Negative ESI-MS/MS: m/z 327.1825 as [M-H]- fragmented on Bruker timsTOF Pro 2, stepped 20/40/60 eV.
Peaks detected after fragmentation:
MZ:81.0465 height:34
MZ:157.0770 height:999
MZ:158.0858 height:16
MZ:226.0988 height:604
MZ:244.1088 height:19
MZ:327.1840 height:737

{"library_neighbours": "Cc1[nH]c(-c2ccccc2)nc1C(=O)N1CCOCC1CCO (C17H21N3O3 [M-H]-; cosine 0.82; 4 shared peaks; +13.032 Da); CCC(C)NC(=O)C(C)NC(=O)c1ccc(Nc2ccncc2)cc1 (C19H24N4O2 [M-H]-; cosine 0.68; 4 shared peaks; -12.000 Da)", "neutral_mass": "328.1899", "formula": "C18H24N4O2", "fragments": "226.0988 C13H12N3O-, 157.0770 C10H9N2-, 81.0465 C4H5N2-", "rdbe": "9", "smiles": "c1(-n2ccnc2C)ccc(C(C)NC(=O)N2CCCC2CO)cc1"}
